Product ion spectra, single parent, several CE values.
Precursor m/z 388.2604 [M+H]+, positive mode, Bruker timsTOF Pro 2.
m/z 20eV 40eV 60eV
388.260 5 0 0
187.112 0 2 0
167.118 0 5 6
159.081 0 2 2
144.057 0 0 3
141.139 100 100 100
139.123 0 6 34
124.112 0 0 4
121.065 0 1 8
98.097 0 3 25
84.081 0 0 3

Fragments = 141.139 C8H17N2+; 139.123 C8H15N2+; 98.097 C6H12N+
Formula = C22H33N3O3
Smiles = C1C2CCCCN2CCN1C(=O)NCC1(c2ccc(OC)cc2)CCOCC1
